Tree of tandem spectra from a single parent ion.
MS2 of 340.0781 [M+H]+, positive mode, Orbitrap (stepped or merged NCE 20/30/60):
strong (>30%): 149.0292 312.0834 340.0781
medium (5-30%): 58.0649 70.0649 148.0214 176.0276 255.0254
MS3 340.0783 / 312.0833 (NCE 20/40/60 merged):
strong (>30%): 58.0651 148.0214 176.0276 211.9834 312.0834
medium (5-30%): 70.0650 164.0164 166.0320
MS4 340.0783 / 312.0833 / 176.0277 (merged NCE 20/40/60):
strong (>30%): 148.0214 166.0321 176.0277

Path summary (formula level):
C14H18N3O3S2+, minus CO gives C13H18N3O2S2+
{"formula": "C14H17N3O3S2", "smiles": "CCC1C(=O)NCCN1S(=O)(=O)c1ccc2nc(C)sc2c1"}
